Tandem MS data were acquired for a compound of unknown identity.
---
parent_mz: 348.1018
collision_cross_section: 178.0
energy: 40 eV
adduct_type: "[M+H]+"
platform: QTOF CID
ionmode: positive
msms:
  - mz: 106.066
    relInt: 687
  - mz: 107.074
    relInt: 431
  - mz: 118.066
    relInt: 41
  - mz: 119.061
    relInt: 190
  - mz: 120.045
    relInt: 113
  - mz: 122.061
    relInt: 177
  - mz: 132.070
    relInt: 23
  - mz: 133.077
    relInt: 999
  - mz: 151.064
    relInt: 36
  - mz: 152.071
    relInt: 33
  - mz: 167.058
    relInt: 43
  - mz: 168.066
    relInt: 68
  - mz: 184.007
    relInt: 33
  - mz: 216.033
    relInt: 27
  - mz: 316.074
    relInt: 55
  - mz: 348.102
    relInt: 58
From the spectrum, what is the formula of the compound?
C16H17N3O4S
Propose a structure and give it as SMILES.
C1CN(S(=O)(=O)c2cnc(C)c(C(=O)OC)c2)Cc2cnccc21
